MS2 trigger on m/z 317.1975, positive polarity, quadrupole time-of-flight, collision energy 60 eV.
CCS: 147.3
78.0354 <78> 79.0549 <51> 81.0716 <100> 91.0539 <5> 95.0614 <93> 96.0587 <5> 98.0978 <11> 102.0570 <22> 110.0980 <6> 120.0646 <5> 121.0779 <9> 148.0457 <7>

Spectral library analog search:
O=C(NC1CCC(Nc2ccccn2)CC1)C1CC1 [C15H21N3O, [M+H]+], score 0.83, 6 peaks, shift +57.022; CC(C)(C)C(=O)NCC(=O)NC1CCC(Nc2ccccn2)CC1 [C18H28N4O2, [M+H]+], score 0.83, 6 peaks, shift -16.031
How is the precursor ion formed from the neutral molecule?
[M+H]+
Possible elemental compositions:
C8H26FN8O2P (+0.6 ppm), C17H24N4O2 (+0.9 ppm), C17H32OS2 (+2.4 ppm), C15H23F3N4 (+8.7 ppm); 19 CHNOPSFCl formulas within 10 ppm
MolecularFormula:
C17H24N4O2
Enter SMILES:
C1CC(NC(=O)C2CN(C(C)=O)C2)CCC1Nc1ccccn1
